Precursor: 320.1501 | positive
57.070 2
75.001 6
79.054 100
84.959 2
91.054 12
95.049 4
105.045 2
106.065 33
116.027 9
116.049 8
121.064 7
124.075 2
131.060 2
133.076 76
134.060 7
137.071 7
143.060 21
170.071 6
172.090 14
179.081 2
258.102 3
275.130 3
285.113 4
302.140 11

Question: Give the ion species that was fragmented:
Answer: [M+H]+
Question: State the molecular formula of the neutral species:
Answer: C18H17N5O
Question: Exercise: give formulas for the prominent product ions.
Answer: 302.140 C18H16N5+; 143.060 C9H7N2+; 133.076 C8H9N2+; 116.049 C8H6N+; 79.054 C6H7+
Question: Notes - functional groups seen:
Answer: amide, benzene ring, pyrazole, pyrimidine
Question: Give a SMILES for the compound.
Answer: c12ncnc(C(=O)Nc3cccc(-c4ccn[nH]4)c3)c1CCCC2
Question: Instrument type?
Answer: Orbitrap ID-X
Question: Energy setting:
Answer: 60% (normalized)
